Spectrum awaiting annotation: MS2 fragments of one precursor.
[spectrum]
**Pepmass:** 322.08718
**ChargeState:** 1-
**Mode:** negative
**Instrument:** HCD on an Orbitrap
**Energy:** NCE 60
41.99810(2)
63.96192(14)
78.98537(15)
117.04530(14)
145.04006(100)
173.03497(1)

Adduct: [M-H]-. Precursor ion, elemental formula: C14H16N3O4S-. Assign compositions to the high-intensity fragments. 145.04006 C8H5N2O-, 78.98537 CH3O2S-, 63.96192 O2S-. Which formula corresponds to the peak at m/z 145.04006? C8H5N2O-. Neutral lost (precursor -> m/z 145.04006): C6H11NO3S. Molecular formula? C14H17N3O4S. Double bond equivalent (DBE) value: 8. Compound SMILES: CS(=O)(=O)C1CCN(C(=O)Cn2c(=O)[nH]c3ccccc32)C1.
